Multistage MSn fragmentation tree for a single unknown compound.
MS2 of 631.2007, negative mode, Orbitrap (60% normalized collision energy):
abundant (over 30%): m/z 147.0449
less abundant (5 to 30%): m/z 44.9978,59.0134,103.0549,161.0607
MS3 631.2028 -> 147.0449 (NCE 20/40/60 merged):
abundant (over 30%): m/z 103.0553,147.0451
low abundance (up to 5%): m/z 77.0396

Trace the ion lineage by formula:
C31H35O14- -(C22H28O12)-> C9H7O2-
Q: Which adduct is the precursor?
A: [M+HCOO]-
Q: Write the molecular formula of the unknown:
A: C30H34O12
Q: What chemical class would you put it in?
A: Phenylpropanoids and polyketides > Cinnamic acids and derivatives > Cinnamic acid esters
Q: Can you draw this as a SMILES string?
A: O1C(COC2OC(C)C(O)C(O)C2OC(=O)C=Cc2ccccc2)C(O)C(O)C(O)C1OC(=O)C=Cc1ccccc1
